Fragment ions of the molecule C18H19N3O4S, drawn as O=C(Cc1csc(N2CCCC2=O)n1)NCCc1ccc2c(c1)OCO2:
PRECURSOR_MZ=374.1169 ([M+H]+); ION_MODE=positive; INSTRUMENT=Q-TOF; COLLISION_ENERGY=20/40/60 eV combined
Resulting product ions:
mz=374.1179 int=100
mz=181.0436 int=68
mz=149.0604 int=60
mz=91.0546 int=27
mz=119.0494 int=23
mz=153.0485 int=20
mz=209.0384 int=15
mz=183.0496 int=8
CCS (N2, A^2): 174.6
